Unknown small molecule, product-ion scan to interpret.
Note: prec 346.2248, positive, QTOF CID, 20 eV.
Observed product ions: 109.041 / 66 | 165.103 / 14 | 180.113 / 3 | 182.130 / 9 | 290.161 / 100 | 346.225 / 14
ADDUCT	[M+H]+
PRECURSOR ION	C18H28N5O2+
FRAGMENTS	290.161 C14H20N5O2+; 165.103 C9H13N2O+; 109.041 C5H5N2O+
FORMULA	C18H27N5O2
SMILES	Cc1nn(C(C)(C)C)cc1C(=O)NC(c1nc(C2CC2)no1)C(C)C
NAME	1-tert-butyl-N-[1-(3-cyclopropyl-1,2,4-oxadiazol-5-yl)-2-methylpropyl]-3-methyl-1H-pyrazole-4-carboxamide
